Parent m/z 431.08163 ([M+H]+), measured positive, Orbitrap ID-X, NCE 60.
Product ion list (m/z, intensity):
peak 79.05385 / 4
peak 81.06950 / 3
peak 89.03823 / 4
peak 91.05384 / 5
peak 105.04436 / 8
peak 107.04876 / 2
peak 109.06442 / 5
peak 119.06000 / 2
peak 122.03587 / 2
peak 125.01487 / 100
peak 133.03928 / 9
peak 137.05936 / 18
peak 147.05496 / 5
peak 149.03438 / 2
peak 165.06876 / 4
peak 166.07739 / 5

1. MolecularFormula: C21H19ClN2O4S
2. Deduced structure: COc1cccc(C=NNS(=O)(=O)c2ccccc2)c1OCc1cccc(Cl)c1
